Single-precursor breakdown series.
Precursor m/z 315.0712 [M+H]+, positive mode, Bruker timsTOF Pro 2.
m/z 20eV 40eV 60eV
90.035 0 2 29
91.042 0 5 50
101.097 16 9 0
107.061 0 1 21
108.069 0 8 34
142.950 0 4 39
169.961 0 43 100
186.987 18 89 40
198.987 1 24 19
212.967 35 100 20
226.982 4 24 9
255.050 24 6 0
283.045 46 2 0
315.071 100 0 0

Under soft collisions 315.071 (C13H20BrN2O2+) leads; under hard collisions 169.961 (C6H5BrN+) leads.
Q: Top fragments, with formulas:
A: 283.045 C12H16BrN2O+; 255.050 C11H16BrN2+; 226.982 C8H8BrN2O+; 212.967 C7H6BrN2O+; 198.987 C7H8BrN2+; 186.987 C6H8BrN2+; 169.961 C6H5BrN+; 108.069 C6H8N2+
Q: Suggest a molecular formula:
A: C13H19BrN2O2
Q: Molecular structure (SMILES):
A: CCC(C)C(OC)C(=O)Nc1ncc(C)cc1Br
Q: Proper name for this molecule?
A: N-(3-bromo-5-methylpyridin-2-yl)-2-methoxy-3-methylpentanamide
